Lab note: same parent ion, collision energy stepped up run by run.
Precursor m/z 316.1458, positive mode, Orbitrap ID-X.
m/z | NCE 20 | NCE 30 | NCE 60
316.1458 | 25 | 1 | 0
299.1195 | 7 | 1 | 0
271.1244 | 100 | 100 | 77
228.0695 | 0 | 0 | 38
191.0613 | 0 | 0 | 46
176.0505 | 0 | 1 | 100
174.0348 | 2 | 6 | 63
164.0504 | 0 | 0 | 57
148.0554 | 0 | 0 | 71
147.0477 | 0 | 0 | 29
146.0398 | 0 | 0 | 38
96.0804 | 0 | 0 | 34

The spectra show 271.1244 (C16H16FN2O+) as the strongest signal at low energy, with 176.0505 (C10H7FNO+) taking its place at high energy.
ADDUCT	[M+H]+
FRAGMENTS	271.1244 C16H16FN2O+; 228.0695 C13H9FN2O+; 191.0613 C10H8FN2O+; 176.0505 C10H7FNO+; 174.0348 C10H5FNO+; 148.0554 C9H7FN+; 147.0477 C9H6FN+; 146.0398 C9H5FN+
FORMULA	C17H18FN3O2
SMILES	NC(=O)C1(NC(=O)c2cnc3ccc(F)cc3c2)CCCCC1
